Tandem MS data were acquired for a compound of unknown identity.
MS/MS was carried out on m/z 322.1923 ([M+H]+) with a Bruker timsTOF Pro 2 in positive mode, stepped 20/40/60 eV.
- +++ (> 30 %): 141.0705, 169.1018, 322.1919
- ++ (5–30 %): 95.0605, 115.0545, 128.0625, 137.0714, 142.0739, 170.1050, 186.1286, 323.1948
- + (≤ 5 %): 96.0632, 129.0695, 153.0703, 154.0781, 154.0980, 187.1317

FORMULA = C20H23N3O
GROUPS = amide; benzene ring; pyrazole
SMILES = c1c(CC(C)NC(=O)CCc2cnn(C)c2)ccc2ccccc12
